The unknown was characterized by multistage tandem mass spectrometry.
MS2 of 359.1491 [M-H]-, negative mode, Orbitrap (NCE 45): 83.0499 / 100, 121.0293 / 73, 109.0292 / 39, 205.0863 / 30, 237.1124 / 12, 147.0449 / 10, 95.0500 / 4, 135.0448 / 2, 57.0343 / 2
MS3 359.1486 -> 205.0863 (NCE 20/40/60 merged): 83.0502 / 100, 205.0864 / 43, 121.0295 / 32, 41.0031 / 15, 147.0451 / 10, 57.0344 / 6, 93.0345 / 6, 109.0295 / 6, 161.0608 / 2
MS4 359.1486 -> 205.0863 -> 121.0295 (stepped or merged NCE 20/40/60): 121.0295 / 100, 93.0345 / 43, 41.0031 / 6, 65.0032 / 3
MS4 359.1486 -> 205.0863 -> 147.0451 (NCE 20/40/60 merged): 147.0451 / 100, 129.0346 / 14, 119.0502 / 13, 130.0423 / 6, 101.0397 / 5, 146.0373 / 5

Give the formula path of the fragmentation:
C20H23O6- -(C8H10O3)-> C12H13O3- -(C5H8O)-> C7H5O2-
C20H23O6- -(C8H10O3)-> C12H13O3- -(C3H6O)-> C9H7O2-
1. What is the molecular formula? C20H24O6
2. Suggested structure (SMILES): C(c1ccc(O)c(O)c1)C(CCC(=O)CCc1ccc(O)c(O)c1)OC
